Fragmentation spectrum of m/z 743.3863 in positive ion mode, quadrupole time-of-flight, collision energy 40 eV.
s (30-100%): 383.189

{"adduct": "[2M+Na]+", "formula": "C19H28N4OS"}
